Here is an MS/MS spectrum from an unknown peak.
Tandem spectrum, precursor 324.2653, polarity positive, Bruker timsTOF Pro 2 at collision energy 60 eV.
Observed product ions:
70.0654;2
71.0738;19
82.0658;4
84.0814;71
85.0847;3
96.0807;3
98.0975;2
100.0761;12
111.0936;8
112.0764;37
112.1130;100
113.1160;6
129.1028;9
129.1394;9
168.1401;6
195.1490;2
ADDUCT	[M+H]+
FORMULA	C18H33N3O2
NAME	N-[3-(dimethylamino)cyclopentyl]-1-(2,2-dimethylpropanoyl)piperidine-3-carboxamide
SMILES	CN(C)C1CCC(NC(=O)C2CCCN(C(=O)C(C)(C)C)C2)C1
